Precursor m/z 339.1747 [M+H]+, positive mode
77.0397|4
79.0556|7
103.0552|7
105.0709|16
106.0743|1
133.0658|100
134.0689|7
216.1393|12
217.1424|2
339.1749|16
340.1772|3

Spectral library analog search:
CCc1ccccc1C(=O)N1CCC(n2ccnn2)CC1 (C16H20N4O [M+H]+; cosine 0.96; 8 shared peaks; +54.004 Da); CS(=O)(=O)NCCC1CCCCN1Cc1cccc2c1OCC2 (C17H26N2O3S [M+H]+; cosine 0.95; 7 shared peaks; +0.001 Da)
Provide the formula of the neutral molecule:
C17H26N2O3S
Product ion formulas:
216.1393 C14H18NO+, 133.0658 C9H9O+, 105.0709 C8H9+, 103.0552 C8H7+, 79.0556 C6H7+, 77.0397 C6H5+
What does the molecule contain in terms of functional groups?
amide, sulfonamide, benzene ring, piperidine
Deduced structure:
CCc1ccc(C(=O)N2CCC(N(CC)S(C)(=O)=O)CC2)cc1
Instrument:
Bruker timsTOF Pro 2
CE:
stepped 20/40/60 eV
CCS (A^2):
183.4
